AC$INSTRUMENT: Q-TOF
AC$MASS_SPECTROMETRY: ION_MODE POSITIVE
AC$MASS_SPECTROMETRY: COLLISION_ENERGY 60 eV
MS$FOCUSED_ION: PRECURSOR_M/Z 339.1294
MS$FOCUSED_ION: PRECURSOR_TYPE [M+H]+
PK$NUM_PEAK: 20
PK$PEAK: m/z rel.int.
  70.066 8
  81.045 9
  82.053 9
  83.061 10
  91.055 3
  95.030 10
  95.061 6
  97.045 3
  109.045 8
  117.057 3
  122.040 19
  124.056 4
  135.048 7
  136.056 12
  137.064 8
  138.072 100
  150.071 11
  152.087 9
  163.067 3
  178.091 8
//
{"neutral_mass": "338.1213", "precursor_ion": "C15H20FN4O2S+", "diagnostic_ions": "109.045 = fluorobenzyl", "formula": "C15H19FN4O2S", "smiles": "CC1CN(c2cccc(F)c2)CCN1S(=O)(=O)c1cn(C)cn1"}
